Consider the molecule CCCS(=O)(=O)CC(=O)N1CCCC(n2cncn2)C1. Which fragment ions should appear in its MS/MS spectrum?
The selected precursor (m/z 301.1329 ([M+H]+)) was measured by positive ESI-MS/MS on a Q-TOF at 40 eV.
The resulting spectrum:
strong (>30%): 84.081
medium (5-30%): 67.054 83.073 125.084 178.054
weak (<5%): 65.038 68.050 70.040 82.066 110.060 149.027 232.101
